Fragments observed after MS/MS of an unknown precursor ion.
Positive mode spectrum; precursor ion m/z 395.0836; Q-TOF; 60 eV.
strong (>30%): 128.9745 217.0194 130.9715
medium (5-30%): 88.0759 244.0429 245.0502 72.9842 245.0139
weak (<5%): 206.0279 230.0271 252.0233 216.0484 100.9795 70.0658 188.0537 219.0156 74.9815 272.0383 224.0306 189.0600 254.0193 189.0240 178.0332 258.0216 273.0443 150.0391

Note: [M+H]+ assumed; M = 395.0836 - 1.0073 = 394.0763 Da.
209 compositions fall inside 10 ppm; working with C18H19ClN2O4S (+2.3 ppm; RDBE 10).
Identify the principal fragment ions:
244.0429 C13H10NO2S+, loss of C5H10ClNO2
206.0279 C10H8NO2S+, loss of C8H12ClNO2
128.9745 C5H2ClO2+, loss of C13H18N2O2S
88.0759 C4H10NO+, loss of C14H10ClNO3S
72.9842 C3H2Cl+, loss of C15H18N2O4S
Fragment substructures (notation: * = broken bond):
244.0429 *c1ccc(C(=O)Nc2sc3c(c2*)CCCC3)o1
206.0279 *C(=O)Nc1sc2c(c1C(*)=O)CCCC2
128.9745 *C(=O)c1ccc(Cl)o1
88.0759 *N1CCOCC1
The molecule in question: 5-chloro-N-[3-(morpholine-4-carbonyl)-4,5,6,7-tetrahydro-1-benzothiophen-2-yl]furan-2-carboxamide (C18H19ClN2O4S), SMILES Clc1ccc(C(=O)Nc2sc3c(c2C(=O)N2CCOCC2)CCCC3)o1.
